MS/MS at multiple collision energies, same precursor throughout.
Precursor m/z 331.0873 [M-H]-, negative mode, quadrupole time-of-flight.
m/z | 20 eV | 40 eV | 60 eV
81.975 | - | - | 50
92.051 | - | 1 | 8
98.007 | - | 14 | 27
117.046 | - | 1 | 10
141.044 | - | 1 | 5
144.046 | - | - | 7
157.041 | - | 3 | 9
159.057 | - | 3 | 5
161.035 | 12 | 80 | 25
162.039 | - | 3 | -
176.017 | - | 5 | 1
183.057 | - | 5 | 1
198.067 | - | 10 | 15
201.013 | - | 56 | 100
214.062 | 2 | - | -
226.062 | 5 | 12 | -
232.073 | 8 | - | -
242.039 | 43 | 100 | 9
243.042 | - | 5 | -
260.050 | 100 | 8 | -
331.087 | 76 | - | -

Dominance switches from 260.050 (C12H10N3O2S-) to 201.013 (C10H5N2OS-) across the collision energy range.
For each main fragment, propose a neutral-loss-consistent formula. 260.050 C12H10N3O2S-; 242.039 C12H8N3OS-; 201.013 C10H5N2OS-; 161.035 C8H5N2O2-; 117.046 C7H5N2-; 98.007 C4H4NS-; 81.975 C3NS-
Based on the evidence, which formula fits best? C15H16N4O3S
What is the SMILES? O=C(NCCC(N)=O)c1ccccc1NC(=O)c1csc(C)n1
